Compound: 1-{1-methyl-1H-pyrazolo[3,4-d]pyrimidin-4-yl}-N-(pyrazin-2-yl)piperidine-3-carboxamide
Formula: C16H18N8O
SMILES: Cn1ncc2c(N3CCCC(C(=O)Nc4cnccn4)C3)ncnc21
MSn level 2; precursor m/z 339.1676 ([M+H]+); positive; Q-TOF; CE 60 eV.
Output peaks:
above 30% of base peak:
133.052 [C6H5N4+], 151.063, 162.078 [C7H8N5+], 174.078 [C8H8N5+], 188.095 [C9H10N5+]
5-30%:
79.030 [C4H3N2+], 94.066 [C6H8N+], 108.056 [C5H6N3+], 124.051 [C5H6N3O+], 134.036 [C6H4N3O+], 134.060, 135.067 [C6H7N4+], 150.078 [C6H8N5+], 159.069, 172.075, 176.094 [C8H10N5+], 199.098 [C11H11N4+], 216.124 [C11H14N5+], 224.093 [C12H10N5+], 226.107 [C12H12N5+]
CCS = 180.2
